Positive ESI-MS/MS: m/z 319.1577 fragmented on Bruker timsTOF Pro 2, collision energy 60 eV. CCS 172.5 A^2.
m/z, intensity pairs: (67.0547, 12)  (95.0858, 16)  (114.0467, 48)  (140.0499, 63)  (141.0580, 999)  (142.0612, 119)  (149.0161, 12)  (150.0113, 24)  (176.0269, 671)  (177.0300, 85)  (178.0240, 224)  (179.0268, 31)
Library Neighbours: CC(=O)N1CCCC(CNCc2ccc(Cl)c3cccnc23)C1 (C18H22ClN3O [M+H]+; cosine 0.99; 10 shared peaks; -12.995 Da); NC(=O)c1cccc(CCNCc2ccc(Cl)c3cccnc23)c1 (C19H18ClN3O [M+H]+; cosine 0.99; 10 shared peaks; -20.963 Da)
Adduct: [M+H]+
Formula: C18H23ClN2O
Fragments: 176.0269 C10H7ClN+, 141.0580 C10H7N+, 140.0499 C10H6N+
Smiles: c12ncccc1c(Cl)ccc2CN(C)C1CCC(CO)CC1
Name: (4-{[(5-chloroquinolin-8-yl)methyl](methyl)amino}cyclohexyl)methanol
